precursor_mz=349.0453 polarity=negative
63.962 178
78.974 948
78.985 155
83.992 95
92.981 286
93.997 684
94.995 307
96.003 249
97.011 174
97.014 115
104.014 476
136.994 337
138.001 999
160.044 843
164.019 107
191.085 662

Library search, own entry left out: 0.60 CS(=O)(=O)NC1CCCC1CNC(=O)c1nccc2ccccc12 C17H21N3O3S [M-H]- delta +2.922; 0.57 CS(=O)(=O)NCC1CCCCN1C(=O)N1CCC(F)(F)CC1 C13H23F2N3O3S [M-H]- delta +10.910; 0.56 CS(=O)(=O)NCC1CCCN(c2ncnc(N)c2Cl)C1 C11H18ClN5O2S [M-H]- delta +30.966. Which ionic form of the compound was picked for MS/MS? [M-H]-. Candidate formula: C13H19ClN2O3S2. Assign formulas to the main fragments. 191.085 C7H15N2O2S-, 160.044 C6H10NO2S-, 138.001 C6H4NOS-, 93.997 CH4NO2S-, 78.974 HNO2S-. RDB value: 5. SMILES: C(=O)(Cc1ccc(Cl)s1)NCC1CCCC1NS(C)(=O)=O. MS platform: Bruker timsTOF Pro 2. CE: 60 eV. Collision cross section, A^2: 179.1.
